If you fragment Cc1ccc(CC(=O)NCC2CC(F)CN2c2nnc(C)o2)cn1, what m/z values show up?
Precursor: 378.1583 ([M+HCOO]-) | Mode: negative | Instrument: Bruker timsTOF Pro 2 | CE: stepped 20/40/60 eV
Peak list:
big peaks (> 30 %):
106.066, 179.094, 312.147
mid-size peaks (5–30 %):
132.047, 199.100, 270.138, 332.154
small peaks (≤ 5 %):
122.072, 137.085
